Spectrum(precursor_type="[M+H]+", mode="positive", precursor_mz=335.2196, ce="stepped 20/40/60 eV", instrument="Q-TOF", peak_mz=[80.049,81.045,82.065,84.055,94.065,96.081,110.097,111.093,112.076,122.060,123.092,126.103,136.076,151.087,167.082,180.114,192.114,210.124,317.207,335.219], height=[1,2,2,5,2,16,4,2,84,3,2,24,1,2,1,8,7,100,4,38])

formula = C16H26N6O2
smiles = CCCn1c(C)nnc1CN1CCCC(O)(Cc2nc(C)no2)C1
